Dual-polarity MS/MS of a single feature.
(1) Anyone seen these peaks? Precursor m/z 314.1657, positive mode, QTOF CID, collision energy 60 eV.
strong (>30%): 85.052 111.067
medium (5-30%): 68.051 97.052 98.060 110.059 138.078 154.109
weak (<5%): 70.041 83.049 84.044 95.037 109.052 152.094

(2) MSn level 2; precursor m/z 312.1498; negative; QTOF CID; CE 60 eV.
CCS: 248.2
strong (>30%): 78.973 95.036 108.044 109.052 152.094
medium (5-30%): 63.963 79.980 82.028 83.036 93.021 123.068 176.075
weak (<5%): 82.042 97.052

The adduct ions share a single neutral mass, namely 313.1584 from 314.1657 as [M+H]+, 313.1571 from 312.1498 as [M-H]-.
Empirical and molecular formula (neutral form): C13H23N5O2S. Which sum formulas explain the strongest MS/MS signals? from the [M+H]+ precursor, 154.109 C6H12N5+; 111.067 C4H7N4+; 97.052 C3H5N4+; 85.052 C2H5N4+; 68.051 C4H6N+. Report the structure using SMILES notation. O=S(=O)(CC1CCCCC1)N1CCN(c2nc[nH]n2)CC1.
